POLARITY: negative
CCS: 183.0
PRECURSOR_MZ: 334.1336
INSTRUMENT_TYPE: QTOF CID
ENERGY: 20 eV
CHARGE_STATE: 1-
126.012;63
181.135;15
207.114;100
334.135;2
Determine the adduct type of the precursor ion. [M-H]-. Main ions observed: 207.114 C11H15N2O2-, 181.135 C10H17N2O-, 126.012 C6H5ClN-. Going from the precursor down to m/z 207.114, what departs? C6H6ClN. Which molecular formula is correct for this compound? C17H22ClN3O2. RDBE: 8. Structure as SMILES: O=C(Cc1ccc(Cl)cn1)NC1(C(=O)NCC2CC2)CCCC1. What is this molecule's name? 1-[2-(5-chloropyridin-2-yl)acetamido]-N-(cyclopropylmethyl)cyclopentane-1-carboxamide.
